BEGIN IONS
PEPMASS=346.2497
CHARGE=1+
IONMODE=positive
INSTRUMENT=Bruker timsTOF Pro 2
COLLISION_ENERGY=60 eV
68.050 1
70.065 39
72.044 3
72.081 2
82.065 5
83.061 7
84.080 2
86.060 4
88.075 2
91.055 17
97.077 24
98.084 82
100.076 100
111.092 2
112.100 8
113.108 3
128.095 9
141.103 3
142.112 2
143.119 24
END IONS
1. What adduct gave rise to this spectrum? [M+H]+
2. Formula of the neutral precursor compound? C20H31N3O2
3. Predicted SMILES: O=C(CN1CCN(CCO)CC1)NCC1(c2ccccc2)CCCC1
